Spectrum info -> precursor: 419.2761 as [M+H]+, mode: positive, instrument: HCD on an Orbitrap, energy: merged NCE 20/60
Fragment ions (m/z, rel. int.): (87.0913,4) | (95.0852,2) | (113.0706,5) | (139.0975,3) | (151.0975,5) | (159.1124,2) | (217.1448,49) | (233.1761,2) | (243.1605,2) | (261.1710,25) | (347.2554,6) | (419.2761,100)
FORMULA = C21H34N6O3
NAME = ethyl 4-(3-{1-[6-(ethylamino)pyrimidin-4-yl]piperidin-3-yl}propanoyl)piperazine-1-carboxylate
SMILES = N1(c2cc(NCC)ncn2)CCCC(CCC(=O)N2CCN(C(=O)OCC)CC2)C1
